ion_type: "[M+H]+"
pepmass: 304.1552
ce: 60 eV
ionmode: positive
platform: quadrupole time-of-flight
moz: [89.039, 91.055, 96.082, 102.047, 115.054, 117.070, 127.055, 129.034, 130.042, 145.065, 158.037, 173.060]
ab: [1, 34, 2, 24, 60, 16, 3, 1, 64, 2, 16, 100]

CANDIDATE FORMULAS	C9H23ClFN5O3 (+1.9 ppm), C8H23FN5O4P (+2.5 ppm), C17H21NO4 (+2.9 ppm), C11H22N5O3P (+6.3 ppm), C7H20ClF2N9 (-6.3 ppm); 23 CHNOPSFCl formulas within 10 ppm
FORMULA	C17H21NO4
GROUPS	amide, alcohol, benzene ring, piperidine, furan
NAME	1-(5-ethyl-1-benzofuran-3-carbonyl)-3-(hydroxymethyl)piperidin-3-ol
SMILES	CCc1ccc2occ(C(=O)N3CCCC(O)(CO)C3)c2c1
